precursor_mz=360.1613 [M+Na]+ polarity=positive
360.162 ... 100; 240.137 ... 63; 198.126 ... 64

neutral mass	337.1712
formula	C18H27NO3S
fragments	240.137 C14H19NNaO+; 198.126 C12H17NNa+
rdbe	6
groups	amide, sulfone, benzene ring
smiles	C1(CCC)c2ccccc2CCN1C(=O)CS(=O)(=O)C(C)(C)C
instrument	Bruker timsTOF Pro 2
collision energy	20 eV
ccs	191.7
